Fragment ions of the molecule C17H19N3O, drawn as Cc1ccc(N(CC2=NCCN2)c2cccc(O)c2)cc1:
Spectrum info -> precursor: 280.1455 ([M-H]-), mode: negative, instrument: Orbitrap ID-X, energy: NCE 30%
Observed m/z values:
M/Z, height
120.045, 0.481
133.040, 0.873
134.061, 0.531
161.072, 0.437
197.084, 0.588
280.144, 1.000
